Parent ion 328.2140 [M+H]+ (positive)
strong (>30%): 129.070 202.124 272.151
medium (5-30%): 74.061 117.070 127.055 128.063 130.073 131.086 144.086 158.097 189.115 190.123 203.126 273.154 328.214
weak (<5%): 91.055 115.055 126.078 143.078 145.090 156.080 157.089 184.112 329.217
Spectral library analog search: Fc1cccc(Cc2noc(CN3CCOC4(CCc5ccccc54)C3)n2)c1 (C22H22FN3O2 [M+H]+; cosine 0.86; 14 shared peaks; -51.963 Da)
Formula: C18H25N5O
Structurally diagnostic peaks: 91.055 = benzyl/tropylium
Which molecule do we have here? 4'-[(1-tert-butyl-1H-1,2,3,4-tetrazol-5-yl)methyl]-2,3-dihydrospiro[indene-1,2'-morpholine]
In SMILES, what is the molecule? CC(C)(C)n1nnnc1CN1CCOC2(CCc3ccccc32)C1
Which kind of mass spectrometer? Bruker timsTOF Pro 2
CE: stepped 20/40/60 eV
Collision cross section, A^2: 184.1
